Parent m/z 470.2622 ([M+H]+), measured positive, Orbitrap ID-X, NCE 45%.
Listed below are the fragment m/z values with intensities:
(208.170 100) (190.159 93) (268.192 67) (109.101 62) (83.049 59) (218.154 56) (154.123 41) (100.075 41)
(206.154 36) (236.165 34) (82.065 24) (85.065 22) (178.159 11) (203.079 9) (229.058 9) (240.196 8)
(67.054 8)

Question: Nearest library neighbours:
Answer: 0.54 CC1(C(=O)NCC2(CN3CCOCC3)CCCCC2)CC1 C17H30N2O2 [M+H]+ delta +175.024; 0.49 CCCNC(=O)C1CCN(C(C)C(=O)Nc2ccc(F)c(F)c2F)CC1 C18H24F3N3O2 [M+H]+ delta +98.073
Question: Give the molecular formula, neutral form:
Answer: C24H34F3N3O3
Question: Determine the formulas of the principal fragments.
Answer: 268.192 C15H26NO3+, 208.170 C13H22NO+, 190.159 C13H20N+, 109.101 C8H13+, 83.049 C5H7O+
Question: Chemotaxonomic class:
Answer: Carboxylic acids and derivatives / Amino acids, peptides, and analogues
Question: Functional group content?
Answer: amide, methoxy, secondary amine, pyridine, trifluoromethyl
Question: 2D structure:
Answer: COC1COCCC1NC1CCC(C(=O)N2CCc3ncc(C(F)(F)F)cc3C2)(C(C)C)C1
